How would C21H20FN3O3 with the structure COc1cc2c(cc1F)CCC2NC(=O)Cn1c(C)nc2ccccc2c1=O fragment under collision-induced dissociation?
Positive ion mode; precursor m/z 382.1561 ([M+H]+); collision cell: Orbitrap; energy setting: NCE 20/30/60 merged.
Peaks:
165.071;100 [C10H10FO+] 109.045;30 [C7H6F+] 382.156;29 [C21H21FN3O3+] 161.071;25 [C9H9N2O+] 218.093;24 [C11H12N3O2+] 173.071;19 [C10H9N2O+] 201.066;12 [C11H9N2O2+] 125.039;6 [C7H6FO+] 144.044;6 [C9H6NO+] 117.070;5 [C9H9+] 150.047;5 134.052;4 [C9H7F+] 135.060;4 [C9H8F+] 115.054;4 [C9H7+] 133.045;3 [C9H6F+] 145.065;3 [C10H9O+]
